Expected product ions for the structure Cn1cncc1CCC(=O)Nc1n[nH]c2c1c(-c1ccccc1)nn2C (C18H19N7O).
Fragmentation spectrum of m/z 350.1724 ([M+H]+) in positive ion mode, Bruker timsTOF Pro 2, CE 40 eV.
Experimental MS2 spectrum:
mz;abundance;ion
109.0763;100;C6H9N2+
110.0838;66;C6H10N2+
154.0977;8;C7H12N3O+
95.0604;4;C5H7N2+
136.0865;3;C7H10N3+
137.0711;2;C7H9N2O+
